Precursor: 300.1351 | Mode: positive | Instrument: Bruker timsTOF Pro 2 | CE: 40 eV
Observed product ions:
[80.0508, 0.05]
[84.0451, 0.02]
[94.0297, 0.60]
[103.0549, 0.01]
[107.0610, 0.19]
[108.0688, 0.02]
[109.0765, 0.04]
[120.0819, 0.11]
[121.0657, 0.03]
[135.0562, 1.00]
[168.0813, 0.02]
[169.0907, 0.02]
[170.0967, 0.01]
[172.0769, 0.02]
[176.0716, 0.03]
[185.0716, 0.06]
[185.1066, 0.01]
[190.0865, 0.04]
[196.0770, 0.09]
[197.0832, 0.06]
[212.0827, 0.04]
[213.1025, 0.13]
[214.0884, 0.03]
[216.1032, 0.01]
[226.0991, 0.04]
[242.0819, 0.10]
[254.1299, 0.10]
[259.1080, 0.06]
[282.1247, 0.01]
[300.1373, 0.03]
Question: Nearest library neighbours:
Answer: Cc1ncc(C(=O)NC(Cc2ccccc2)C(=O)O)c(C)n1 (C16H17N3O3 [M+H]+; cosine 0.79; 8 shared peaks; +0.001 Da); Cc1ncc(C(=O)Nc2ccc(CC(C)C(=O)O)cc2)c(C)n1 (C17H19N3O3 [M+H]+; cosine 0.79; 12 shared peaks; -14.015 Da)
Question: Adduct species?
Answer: [M+H]+
Question: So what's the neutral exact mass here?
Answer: 299.1270
Question: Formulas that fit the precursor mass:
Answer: C14H22NO4P (-2.7 ppm), C16H17N3O3 (+2.8 ppm), C8H21N5O5S (+5.0 ppm), C16H17F4N (-6.3 ppm), C11H26ClN3S2 (+7.2 ppm); 30 CHNOPSFCl formulas within 10 ppm
Question: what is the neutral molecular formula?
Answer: C16H17N3O3
Question: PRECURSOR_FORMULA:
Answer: C16H18N3O3+
Question: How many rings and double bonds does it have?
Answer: 10
Question: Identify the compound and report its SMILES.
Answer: Cc1ncc(C(=O)Nc2ccc(C(C)C(=O)O)cc2)c(C)n1
